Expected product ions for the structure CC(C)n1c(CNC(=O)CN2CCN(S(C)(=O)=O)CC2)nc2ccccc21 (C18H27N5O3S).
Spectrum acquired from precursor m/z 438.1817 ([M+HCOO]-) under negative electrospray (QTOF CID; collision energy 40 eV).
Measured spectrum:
big peaks (>30%) at m/z 93.996; 146.072; 272.151; 314.199; 350.129; 392.176.
mid-size peaks (5-30%) at m/z 82.029; 177.071; 271.154.
small peaks (<5%) at m/z 147.071; 229.110; 297.173.
CCS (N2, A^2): 218.2
